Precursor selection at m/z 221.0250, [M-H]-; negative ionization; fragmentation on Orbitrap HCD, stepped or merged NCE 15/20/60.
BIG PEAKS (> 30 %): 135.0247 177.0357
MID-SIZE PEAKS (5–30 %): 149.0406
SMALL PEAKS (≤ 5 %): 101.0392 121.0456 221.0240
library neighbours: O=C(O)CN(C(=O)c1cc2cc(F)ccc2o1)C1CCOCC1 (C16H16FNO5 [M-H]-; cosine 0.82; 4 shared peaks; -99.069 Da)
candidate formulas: C7H12ClN2O2P (-1.0 ppm), C6H8ClFN4O2 (+1.3 ppm), C9H9F3OS (-1.5 ppm), C11H7FO4 (-2.5 ppm); 9 CHNOPSFCl formulas within 5 ppm
formula: C11H7FO4
fragments: 177.0357 C10H6FO2-; 149.0406 C9H6FO-; 135.0247 C8H4FO-
smiles: Cc1c(C(=O)O)c(=O)oc2cc(F)ccc12
